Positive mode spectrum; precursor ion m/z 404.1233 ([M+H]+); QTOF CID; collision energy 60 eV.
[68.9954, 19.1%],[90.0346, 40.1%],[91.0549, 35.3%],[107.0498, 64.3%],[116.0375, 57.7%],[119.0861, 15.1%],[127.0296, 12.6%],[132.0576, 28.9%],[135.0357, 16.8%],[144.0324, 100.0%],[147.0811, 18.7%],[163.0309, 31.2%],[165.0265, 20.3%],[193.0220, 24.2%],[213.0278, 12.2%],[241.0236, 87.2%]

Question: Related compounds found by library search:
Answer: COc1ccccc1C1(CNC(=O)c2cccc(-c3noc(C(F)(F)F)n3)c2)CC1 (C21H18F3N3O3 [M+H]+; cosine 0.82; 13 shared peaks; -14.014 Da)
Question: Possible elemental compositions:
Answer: C13H23ClFN3O8 (+0.6 ppm), C15H22N3O8P (+3.9 ppm), C20H16F3N3O3 (+4.1 ppm), C9H18F5N5O7 (+8.4 ppm); 163 CHNOPSFCl formulas within 10 ppm
Question: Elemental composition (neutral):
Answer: C20H16F3N3O3
Question: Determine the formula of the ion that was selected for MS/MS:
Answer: C20H17F3N3O3+
Question: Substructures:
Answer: amide; phenol; benzene ring; pyrrolidine; trifluoromethyl
Question: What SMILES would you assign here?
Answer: O=C(c1cccc(-c2noc(C(F)(F)F)n2)c1)N1CCCC1c1ccc(O)cc1
